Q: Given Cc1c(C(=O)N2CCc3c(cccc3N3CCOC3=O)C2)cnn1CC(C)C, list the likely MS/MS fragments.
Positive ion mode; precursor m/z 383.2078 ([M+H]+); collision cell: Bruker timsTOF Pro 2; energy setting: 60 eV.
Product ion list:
strong (>30%): 109.040
medium (5-30%): 115.055 116.062 130.066 143.074 158.097 165.103
weak (<5%): 82.029 91.055 117.058 117.070 118.065 144.081 156.082 157.089 190.087 202.088
